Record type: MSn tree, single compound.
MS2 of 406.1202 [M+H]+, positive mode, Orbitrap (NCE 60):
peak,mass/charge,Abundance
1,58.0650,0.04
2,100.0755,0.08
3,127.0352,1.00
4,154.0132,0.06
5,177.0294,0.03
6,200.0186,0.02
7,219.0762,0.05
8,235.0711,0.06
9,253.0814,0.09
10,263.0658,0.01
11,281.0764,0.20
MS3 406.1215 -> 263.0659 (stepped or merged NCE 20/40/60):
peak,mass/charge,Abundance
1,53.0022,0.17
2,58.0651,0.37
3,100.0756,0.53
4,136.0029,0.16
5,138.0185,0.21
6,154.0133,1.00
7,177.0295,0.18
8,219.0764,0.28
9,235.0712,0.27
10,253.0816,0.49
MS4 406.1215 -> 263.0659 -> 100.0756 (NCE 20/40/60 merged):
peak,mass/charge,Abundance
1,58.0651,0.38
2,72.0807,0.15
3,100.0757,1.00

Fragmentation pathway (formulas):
C19H18F2N3O5+ -(C7H7F2N)-> C12H11N2O5+ -(C7HNO4)-> C5H10NO+
Formula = C19H17F2N3O5
Class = Pyridines and derivatives / Pyridinecarboxylic acids and derivatives
Name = Cabotegravir
Smiles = CC1COC2Cn3cc(C(=O)NCc4ccc(F)cc4F)c(=O)c(O)c3C(=O)N12
